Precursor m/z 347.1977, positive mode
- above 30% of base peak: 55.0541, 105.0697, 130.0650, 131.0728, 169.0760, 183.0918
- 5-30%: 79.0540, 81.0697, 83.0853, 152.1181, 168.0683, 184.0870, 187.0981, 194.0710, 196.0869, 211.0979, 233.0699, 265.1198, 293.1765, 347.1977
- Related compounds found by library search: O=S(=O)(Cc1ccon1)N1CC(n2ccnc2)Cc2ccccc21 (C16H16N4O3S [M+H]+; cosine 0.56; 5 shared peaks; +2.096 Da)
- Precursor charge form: [M+H]+
- Which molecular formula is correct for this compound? C20H22N6
- Annotate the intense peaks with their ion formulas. 265.1198 C14H13N6+; 233.0699 C13H7N5+; 105.0697 C8H9+; 83.0853 C6H11+; 81.0697 C6H9+; 55.0541 C4H7+
- Ring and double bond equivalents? 13
- Annotated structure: c1cc(C)cc(-n2ncc3c2ncn2nc(C4CCCCC4)nc32)c1C
- Which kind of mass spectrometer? Orbitrap ID-X
- Collision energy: 75% (normalized)
